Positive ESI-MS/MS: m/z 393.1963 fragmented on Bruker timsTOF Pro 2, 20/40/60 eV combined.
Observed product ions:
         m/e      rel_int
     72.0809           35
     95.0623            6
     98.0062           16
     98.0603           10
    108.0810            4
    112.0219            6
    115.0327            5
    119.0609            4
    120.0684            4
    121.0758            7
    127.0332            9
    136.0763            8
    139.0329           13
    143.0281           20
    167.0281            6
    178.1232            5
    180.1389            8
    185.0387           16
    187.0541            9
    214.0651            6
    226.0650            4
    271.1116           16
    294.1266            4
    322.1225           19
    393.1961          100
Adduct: [M+H]+
Precursor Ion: C19H29N4O3S+
Formula: C19H28N4O3S
Rdbe: 8
Smiles: Cn1cc(S(=O)(=O)N2CCC3(CC2)CC3C(=O)N2CCCC2)c(C2CC2)n1
